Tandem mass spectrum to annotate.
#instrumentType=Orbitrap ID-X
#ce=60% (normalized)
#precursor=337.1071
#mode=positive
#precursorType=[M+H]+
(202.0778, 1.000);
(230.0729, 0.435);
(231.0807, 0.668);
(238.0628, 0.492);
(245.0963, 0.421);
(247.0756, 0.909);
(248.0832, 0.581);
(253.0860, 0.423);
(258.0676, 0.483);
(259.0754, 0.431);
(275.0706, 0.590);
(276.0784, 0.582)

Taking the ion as [M+H]+, the neutral mass is 337.1071 - 1.0073 = 336.0998 Da.
5 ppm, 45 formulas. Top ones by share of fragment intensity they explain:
C20H16O5 +0.1 ppm, 100%
C12H17F5O5 +0.6 ppm, 100%
C12H20N2O7S +2.1 ppm, 100%
Tie-break: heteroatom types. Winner C20H16O5 (+0.1 ppm, RDBE 13); runner-up C12H17F5O5 needs more element kinds.
Explaining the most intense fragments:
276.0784 C18H12O3+, loss of C2H5O2
275.0706 C18H11O3+, loss of C2H6O2
259.0754 C18H11O2+, loss of C2H6O3
258.0676 C18H10O2+, loss of C2H7O3
248.0832 C17H12O2+, loss of C3H5O3
247.0756 C17H11O2+, loss of C3H6O3
238.0628 C15H10O3+, loss of C5H7O2
231.0807 C17H11O+, loss of C3H6O4
230.0729 C17H10O+, loss of C3H7O4
Here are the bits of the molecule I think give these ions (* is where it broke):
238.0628 *c1ccc2c(c1*)C(=O)c1cccc(OC)c1C2=O
The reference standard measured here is 8-O-methyltetrangomycin, C20H16O5, COc1cccc2c1C(=O)c1ccc3c(c1C2=O)C(=O)CC(C)(O)C3.
npclassifier: Polyketides > Polycyclic aromatic polyketides
Most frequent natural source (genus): Streptomyces
